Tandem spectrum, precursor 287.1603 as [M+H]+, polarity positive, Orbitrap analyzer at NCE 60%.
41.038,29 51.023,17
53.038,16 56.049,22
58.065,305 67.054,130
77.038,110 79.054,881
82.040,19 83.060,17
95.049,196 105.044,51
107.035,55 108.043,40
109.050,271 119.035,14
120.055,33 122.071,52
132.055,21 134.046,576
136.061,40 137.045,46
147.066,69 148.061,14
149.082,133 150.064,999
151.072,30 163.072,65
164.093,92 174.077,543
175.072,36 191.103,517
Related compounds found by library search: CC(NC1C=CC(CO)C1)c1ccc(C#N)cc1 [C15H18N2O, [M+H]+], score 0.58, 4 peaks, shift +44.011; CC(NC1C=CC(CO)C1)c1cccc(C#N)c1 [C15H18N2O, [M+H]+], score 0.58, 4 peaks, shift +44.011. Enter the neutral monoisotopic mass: 286.1542. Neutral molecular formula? C14H18N6O. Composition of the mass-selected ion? C14H19N6O+. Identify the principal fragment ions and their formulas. 191.103 C8H11N6+; 174.077 C8H8N5+; 150.064 C5H6N6+; 134.046 C5H4N5+; 95.049 C6H7O+; 79.054 C6H7+; 67.054 C5H7+; 58.065 C3H8N+. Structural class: Nucleoside and nucleotide analogues / Cyclopentyl nucleosides. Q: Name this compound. abacavir. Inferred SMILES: Nc1nc(NC2CC2)c2ncn(C3C=CC(CO)C3)c2n1.
